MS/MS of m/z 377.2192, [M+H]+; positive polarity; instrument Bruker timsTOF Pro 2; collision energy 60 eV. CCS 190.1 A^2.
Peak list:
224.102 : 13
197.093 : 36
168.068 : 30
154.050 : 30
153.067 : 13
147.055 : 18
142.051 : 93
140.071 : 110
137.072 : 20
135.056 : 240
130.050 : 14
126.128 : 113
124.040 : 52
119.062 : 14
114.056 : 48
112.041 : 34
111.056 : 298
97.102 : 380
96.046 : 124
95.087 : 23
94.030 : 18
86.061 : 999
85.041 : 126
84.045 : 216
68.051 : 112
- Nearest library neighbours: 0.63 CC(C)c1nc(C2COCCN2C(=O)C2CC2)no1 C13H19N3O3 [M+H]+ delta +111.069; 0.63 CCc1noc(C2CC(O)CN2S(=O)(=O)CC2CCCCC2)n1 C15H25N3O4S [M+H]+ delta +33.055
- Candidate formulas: C19H28N4O4 (+2.3 ppm), C15H32F3N2O3P (+4.4 ppm), C19H29ClN6 (-6.1 ppm), C16H32N4O4S (-6.7 ppm); 44 CHNOPSFCl formulas within 10 ppm
- Which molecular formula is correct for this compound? C19H28N4O4
- Which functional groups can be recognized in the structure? amide; lactam; alcohol; pyrrolidine
- SMILES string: Cc1nnc(C2CC(O)CN2C(=O)C2CC(=O)N(C3CCC(C)CC3)C2)o1
